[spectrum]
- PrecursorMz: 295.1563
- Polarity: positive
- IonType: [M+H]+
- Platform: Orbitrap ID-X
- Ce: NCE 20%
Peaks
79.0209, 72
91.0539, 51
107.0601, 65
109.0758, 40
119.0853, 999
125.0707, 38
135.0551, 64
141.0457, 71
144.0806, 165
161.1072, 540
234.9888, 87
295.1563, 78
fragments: 161.1072 C10H13N2+, 135.0551 C7H7N2O+, 119.0853 C9H11+, 109.0758 C6H9N2+, 107.0601 C6H7N2+
formula: C17H18N4O
smiles: CC(c1cnccn1)c1nc(C(C)(C)c2ccccc2)no1
